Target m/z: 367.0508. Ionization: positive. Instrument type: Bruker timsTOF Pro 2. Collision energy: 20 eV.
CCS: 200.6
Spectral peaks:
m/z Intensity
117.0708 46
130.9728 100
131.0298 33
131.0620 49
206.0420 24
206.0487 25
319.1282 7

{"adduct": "[M+H]+", "neutral_mass": "366.0441", "formula": "C16H15ClN2O4S", "smiles": "CN(Cc1ccc(Cl)s1)C(=O)COc1cccc2c1NC(=O)CO2"}
